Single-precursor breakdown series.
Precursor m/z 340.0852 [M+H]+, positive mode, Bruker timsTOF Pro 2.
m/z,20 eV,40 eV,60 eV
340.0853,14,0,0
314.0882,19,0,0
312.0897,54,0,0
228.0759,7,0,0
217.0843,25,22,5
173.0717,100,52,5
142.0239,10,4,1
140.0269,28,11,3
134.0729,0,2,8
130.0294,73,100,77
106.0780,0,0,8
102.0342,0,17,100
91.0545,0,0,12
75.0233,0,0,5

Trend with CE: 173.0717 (C10H9N2O+) dominant early, 102.0342 (C7H4N+) dominant late.
Molecular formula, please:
C18H14ClN3O2
Molecular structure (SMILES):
N#Cc1ccc(C(=O)N2CCNC(=O)C2c2ccccc2Cl)cc1
